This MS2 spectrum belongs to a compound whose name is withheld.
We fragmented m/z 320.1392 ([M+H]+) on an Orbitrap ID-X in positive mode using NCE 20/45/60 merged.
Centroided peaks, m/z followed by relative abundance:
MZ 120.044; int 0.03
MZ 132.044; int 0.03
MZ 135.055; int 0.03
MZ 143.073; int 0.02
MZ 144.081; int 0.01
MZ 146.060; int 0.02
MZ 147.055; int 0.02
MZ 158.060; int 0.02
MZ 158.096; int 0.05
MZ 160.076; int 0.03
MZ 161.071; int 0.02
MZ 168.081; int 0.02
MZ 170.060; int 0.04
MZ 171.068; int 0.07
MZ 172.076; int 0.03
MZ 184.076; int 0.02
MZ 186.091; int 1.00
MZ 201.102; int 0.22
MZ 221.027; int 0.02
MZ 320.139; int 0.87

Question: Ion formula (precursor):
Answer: C19H18N3O2+
Question: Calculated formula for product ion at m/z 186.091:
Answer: C12H12NO+
Question: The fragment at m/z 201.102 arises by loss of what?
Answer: C7H5NO
Question: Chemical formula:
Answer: C19H17N3O2
Question: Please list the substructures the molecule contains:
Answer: aniline nitrogen, benzene ring, piperidine
Question: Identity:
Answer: 2-[1-(1,3-Benzoxazol-2-yl)piperidin-3-yl]-1,3-benzoxazole
Question: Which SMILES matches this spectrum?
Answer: c1ccc2oc(C3CCCN(c4nc5ccccc5o4)C3)nc2c1
